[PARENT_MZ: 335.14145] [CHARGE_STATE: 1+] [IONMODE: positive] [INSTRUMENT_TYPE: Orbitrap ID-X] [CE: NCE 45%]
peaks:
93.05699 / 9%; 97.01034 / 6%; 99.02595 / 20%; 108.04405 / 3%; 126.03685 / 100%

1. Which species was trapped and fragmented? [M+H]+
2. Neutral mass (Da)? 334.1351
3. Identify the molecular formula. C17H22N2O3S
4. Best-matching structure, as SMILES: CCCCOc1ccc(NC(=O)NCC(O)c2cccs2)cc1
